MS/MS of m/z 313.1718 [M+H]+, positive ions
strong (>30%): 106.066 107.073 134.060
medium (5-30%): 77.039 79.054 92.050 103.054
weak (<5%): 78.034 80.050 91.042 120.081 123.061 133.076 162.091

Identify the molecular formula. C19H21FN2O
Which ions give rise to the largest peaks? 134.060 C8H8NO+; 107.073 C7H9N+; 106.066 C7H8N+
Structurally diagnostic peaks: 77.039 = phenyl
Groups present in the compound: amide, benzene ring, pyridine, aryl fluoride
Connectivity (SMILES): Cc1ccc(CC(=O)N(C2CC2)C(C)c2ccccc2F)cn1
Instrument: Bruker timsTOF Pro 2
CE: 60 eV
Collision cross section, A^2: 176.3
